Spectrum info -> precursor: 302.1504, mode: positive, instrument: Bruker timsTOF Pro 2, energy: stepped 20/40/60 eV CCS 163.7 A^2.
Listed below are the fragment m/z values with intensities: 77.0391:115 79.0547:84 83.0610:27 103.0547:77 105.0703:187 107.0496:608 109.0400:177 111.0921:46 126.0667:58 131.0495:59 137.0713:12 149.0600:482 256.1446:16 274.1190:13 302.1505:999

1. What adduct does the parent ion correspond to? [M+H]+
2. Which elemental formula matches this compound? C16H19N3O3
3. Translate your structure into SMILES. CCn1nc(C)cc1C(=O)NCc1ccc(CC(=O)O)cc1
